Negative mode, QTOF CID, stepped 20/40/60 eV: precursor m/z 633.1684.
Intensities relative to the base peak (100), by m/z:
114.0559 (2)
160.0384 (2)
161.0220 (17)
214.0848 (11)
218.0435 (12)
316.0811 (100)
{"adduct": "[2M-H]-", "formula": "C14H14F3NO4", "fragments": "218.0435 C9H7F3NO2-; 214.0848 C11H11F3N-; 161.0220 C7H4F3O-", "rdbe": "7", "smiles": "O=C(O)C1CCN(C(=O)COc2cccc(C(F)(F)F)c2)C1", "name": "1-{2-[3-(trifluoromethyl)phenoxy]acetyl}pyrrolidine-3-carboxylic acid"}
